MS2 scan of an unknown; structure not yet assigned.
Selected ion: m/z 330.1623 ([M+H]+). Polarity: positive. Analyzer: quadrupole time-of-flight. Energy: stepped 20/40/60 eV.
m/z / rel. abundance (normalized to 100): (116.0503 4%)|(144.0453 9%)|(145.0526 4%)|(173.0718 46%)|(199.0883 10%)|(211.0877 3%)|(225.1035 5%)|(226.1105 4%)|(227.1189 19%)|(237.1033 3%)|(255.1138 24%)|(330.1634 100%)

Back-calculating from [M+H]+, 330.1623 - 1.0073 yields a neutral mass of 329.1550 Da.
Elemental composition C18H20FN3O2 (+3.2 ppm, RDBE 10), picked from 41 formulas within 10 ppm.
So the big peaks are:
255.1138 C15H15N2O2+, loss of C3H6FN
226.1105 C14H14N2O+, loss of C4H7FNO
145.0526 C9H7NO+, loss of C9H14FN2O
116.0503 C5H7FNO+, loss of C13H14N2O
Fragment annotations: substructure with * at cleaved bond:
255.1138 *C(=O)C1CCN(c2ccc3cccc(O)c3n2)CC1
226.1105 *C1CCN(c2ccc3cccc(O)c3n2)CC1
145.0526 *c1ccc2cccc(O)c2n1
116.0503 *C(*)C(=O)N1CC(F)C1
Candidate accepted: O=C(C1CCN(c2ccc3cccc(O)c3n2)CC1)N1CC(F)C1, C18H20FN3O2.
